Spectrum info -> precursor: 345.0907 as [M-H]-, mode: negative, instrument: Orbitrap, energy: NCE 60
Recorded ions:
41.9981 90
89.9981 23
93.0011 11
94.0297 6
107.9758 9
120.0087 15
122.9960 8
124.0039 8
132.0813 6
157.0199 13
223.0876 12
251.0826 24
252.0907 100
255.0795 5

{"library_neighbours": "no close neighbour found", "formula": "C17H18N2O4S", "smiles": "CCS(=O)(=O)c1c[nH]c(=O)c(C(=O)N2CCCc3ccccc32)c1"}
